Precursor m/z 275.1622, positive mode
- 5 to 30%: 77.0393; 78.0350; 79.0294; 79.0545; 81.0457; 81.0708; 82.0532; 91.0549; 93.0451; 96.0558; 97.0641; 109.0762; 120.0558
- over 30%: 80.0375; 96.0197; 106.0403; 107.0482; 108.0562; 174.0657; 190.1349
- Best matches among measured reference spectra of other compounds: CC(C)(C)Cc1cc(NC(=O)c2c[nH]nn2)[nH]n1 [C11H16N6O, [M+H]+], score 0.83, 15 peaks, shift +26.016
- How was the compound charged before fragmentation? [M+H]+
- neutral_monoisotopic_mass: 274.1542
- Candidate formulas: C13H18N6O (+2.6 ppm), C11H23N4O2P (-3.4 ppm), C17H22O3 (-7.2 ppm), C12H22N2O5 (+7.5 ppm); 15 CHNOPSFCl formulas within 10 ppm
- what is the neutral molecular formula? C13H18N6O
- What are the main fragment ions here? 190.1349 C11H16N3+, 106.0403 C5H4N3+, 96.0197 C3H2N3O+
- Deduced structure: [nH]1nc(CC2CCCCC2)cc1NC(=O)c1c[nH]nn1
- MS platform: Bruker timsTOF Pro 2
- Which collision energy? 60 eV
- Collision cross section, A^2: 172.6
